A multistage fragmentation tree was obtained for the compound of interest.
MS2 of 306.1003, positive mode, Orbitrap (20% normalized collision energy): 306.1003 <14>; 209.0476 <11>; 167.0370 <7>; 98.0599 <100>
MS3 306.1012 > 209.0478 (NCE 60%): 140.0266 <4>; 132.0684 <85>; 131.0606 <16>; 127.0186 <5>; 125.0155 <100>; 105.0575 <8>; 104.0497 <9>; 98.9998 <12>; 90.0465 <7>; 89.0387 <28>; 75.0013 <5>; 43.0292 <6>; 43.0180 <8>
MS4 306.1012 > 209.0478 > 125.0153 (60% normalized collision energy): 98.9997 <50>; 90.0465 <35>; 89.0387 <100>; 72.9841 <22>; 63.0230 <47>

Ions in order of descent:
C15H17ClN3O2+ -(C5H7NO)-> C10H10ClN2O+ -(C3H4N2O)-> C7H6Cl+
adduct: [M+H]+
formula: C15H16ClN3O2
smiles: O=C1CCCC(Cc2nc(Cc3cccc(Cl)c3)no2)N1
